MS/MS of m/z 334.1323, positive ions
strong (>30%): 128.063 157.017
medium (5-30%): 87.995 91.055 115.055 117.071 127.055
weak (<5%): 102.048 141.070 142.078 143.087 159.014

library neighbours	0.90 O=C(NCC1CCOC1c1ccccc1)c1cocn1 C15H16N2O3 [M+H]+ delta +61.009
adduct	[M+H]+
neutral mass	333.1244
candidate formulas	C17H20ClN3O2 (+1.9 ppm), C15H25ClNO3P (-3.1 ppm), C10H22F2N3O5P (-4.5 ppm), C12H20ClF4N3O (+5.8 ppm), C12H26ClFNO4P (-6.5 ppm); 59 CHNOPSFCl formulas within 10 ppm
formula	C17H20ClN3O2
fragments	157.017 C6H6ClN2O+, 128.063 C10H8+, 115.055 C9H7+
diagnostic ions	91.055 = benzyl/tropylium
groups	amide; benzene ring; pyrazole; aryl chloride
smiles	Cc1c(Cl)c(C(=O)NCC2CCC(c3ccccc3)O2)nn1C
instrument	Bruker timsTOF Pro 2
collision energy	60 eV
ccs	177.1
